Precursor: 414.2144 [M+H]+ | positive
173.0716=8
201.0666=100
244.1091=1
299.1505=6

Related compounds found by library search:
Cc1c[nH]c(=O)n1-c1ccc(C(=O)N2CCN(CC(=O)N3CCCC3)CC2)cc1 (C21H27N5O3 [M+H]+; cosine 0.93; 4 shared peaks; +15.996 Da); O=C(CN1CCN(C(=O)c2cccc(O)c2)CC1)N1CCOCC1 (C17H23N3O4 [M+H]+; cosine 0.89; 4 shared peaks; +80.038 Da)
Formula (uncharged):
C21H27N5O4
Determine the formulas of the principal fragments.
299.1505 C16H19N4O2+; 201.0666 C11H9N2O2+; 173.0716 C10H9N2O+
Functional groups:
amide, tertiary amine, benzene ring, piperazine, morpholine, imidazole
In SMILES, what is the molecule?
Cc1c[nH]c(=O)n1-c1ccc(C(=O)N2CCN(CC(=O)N3CCOCC3)CC2)cc1
Instrument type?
Bruker timsTOF Pro 2
Energy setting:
40 eV
Collision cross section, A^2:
215.9
